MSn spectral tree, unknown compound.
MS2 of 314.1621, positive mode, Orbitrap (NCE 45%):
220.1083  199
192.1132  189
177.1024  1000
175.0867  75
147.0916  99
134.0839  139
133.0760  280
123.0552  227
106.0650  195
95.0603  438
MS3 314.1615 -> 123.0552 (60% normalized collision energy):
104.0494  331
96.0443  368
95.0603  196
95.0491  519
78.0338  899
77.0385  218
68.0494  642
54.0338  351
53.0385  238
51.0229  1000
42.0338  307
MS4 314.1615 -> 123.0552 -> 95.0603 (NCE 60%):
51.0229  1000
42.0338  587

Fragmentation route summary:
C16H20N5O2+ -(C10H13N3O)-> C6H7N2O+ -(CO)-> C5H7N2+
Adduct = [M+H]+
Formula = C16H19N5O2
Smiles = Cc1cc(C(=O)NCc2cccc(N3CCOCC3)n2)cnn1
